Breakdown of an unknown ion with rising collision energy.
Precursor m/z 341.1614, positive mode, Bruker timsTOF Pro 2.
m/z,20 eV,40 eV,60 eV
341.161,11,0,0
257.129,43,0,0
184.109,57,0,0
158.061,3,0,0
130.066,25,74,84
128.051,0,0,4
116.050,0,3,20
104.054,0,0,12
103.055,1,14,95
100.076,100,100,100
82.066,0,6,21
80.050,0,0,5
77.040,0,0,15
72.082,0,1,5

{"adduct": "[M+H]+", "fragments": "257.129 C15H17N2O2+, 184.109 C8H14N3O2+, 130.066 C9H8N+, 116.050 C8H6N+, 103.055 C8H7+, 100.076 C5H10NO+, 82.066 C5H8N+, 77.040 C6H5+", "formula": "C18H20N4O3", "smiles": "Cc1noc(C2C(C)OCCN2C(=O)CCc2ccc(C#N)cc2)n1"}
